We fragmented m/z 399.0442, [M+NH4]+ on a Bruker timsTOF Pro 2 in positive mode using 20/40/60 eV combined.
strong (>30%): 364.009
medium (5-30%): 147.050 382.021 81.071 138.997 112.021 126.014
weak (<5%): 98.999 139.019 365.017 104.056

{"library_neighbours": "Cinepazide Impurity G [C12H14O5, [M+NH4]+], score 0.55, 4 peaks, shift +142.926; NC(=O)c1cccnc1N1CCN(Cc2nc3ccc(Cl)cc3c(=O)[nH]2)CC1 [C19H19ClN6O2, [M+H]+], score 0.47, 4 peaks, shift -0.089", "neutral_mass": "381.0108", "formula": "C13H16ClNO6S2", "fragments": "382.021 C13H17ClNO6S2+; 364.009 C13H15ClNO5S2+; 147.050 C6H11O2S+", "groups": "carboxylic acid, sulfone, sulfonamide, benzene ring, aryl chloride", "name": "3-chloro-4-{[(1,1-dioxo-1lambda6-thian-3-yl)methyl]sulfamoyl}benzoic acid", "smiles": "C1(CNS(=O)(=O)c2ccc(C(=O)O)cc2Cl)CCCS(=O)(=O)C1"}
